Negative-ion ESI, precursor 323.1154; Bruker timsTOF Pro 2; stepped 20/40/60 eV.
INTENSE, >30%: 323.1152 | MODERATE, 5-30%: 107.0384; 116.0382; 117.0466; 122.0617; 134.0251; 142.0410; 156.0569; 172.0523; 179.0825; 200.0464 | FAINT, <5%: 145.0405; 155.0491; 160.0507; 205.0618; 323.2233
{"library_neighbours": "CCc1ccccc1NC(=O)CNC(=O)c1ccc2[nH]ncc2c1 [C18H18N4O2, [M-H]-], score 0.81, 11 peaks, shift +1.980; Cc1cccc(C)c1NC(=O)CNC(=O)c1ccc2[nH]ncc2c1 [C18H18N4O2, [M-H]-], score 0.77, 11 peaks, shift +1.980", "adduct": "[M-H]-", "candidate_formulas": "C14H25FO3S2 (-0.7 ppm), C17H16N4O3 (+1.3 ppm), C13H20F3N2O2P (+3.8 ppm), C17H16F4N2 (-7.0 ppm), C11H21ClN4O5 (+8.1 ppm); 51 CHNOPSFCl formulas within 10 ppm", "formula": "C17H16N4O3", "groups": "amide; methoxy; benzene ring; pyrazole", "smiles": "C(NC(=O)c1ccc2[nH]ncc2c1)C(=O)Nc1cccc(OC)c1"}
